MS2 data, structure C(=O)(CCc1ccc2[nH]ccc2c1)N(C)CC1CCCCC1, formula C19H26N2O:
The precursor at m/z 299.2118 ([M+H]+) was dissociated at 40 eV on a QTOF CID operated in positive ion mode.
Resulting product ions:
97.102 6 C7H13+
128.144 10 C8H18N+
130.066 100 C9H8N+
CCS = 177.2
